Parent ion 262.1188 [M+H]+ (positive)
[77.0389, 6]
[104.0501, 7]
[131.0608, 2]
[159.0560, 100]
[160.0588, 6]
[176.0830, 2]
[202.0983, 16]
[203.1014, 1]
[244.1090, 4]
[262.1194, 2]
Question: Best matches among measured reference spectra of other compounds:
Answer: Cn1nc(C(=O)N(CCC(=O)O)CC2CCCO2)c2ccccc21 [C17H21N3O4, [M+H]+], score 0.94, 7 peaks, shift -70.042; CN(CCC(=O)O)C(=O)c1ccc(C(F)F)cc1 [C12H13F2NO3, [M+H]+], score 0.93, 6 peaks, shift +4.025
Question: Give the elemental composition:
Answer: C13H15N3O3
Question: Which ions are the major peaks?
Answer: 244.1090 C13H14N3O2+; 202.0983 C11H12N3O+; 159.0560 C9H7N2O+; 77.0389 C6H5+
Question: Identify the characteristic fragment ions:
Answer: 77.0389 = phenyl
Question: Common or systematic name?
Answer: 3-[(1-methyl-1H-indazol-3-yl)formamido]butanoic acid
Question: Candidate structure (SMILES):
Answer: CC(CC(=O)O)NC(=O)c1nn(C)c2ccccc12
Question: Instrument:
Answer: Bruker timsTOF Pro 2
Question: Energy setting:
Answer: 20/40/60 eV combined
Question: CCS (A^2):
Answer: 158.0
